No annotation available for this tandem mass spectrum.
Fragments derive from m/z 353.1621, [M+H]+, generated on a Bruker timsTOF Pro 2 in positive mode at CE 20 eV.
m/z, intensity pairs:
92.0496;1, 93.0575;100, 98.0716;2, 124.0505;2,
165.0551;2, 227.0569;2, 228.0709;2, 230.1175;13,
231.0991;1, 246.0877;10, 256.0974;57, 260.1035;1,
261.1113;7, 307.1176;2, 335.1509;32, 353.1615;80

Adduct [M+H]+ -> M = 353.1621 - 1.0073 = 352.1548 Da
Candidates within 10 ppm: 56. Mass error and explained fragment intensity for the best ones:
C16H21FN4O4 +0.4 ppm, 99%
C12H20N10OS +1.7 ppm, 99%
C19H20N4O3 +3.6 ppm, 99%
C14H21ClN8O +6.1 ppm, 99%
C13H21N8O2P +6.6 ppm, 99%
Tie-break: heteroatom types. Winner C19H20N4O3 (+3.6 ppm, RDBE 12); runner-up C16H21FN4O4 needs more element kinds.
Interpreting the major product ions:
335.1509 C19H19N4O2+, loss of water (H2O)
261.1113 C16H13N4+, loss of C3H8O3
256.0974 C15H14NO3+, loss of C4H7N3
246.0877 C12H12N3O3+, loss of C7H9N
230.1175 C14H16NO2+, loss of C5H5N3O
93.0575 C6H7N+, loss of C13H14N3O3
The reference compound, CCOc1cc(C(=O)Nc2ccn(C)n2)ccc1OCc1ccncc1, has the formula C19H20N4O3.
